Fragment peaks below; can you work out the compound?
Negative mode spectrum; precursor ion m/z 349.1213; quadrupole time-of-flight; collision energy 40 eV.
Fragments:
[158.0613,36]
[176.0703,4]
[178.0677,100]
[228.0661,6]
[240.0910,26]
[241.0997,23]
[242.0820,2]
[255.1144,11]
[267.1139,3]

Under [M-H]-, neutral M equals 349.1213 + 1.0073 = 350.1286 Da.
Exam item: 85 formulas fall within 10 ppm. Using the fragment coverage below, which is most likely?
C17H19FN2O5 +2.2 ppm, 100%
C10H17ClF2N10 -2.4 ppm, 100%
C13H18N8O2S +3.5 ppm, 100%
While C17H19FN2O5 and C10H17ClF2N10 explain an equal share of the peaks, the assignment goes to C17H19FN2O5 (+2.2 ppm, RDBE 9).
Peak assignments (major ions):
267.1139 C16H15N2O2-, loss of CH3FO3
255.1144 C15H15N2O2-, loss of C2H3FO3
241.0997 C11H14FN2O3-, loss of C6H4O2
228.0661 C13H10NO3-, loss of C4H8FNO2
178.0677 C10H9FNO-, loss of C7H9NO4
176.0703 C10H10NO2-, loss of C7H8FNO3
158.0613 C10H8NO-, loss of C7H10FNO4
Possible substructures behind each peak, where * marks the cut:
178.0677 *c1cc(N2CCCC2=O)ccc1F
158.0613 *c1ccc(N2CCCC2=O)cc1*
ID: O=C(O)CC1CN(C(=O)c2cc(N3CCCC3=O)ccc2F)CCO1  FORMULA: C17H19FN2O5
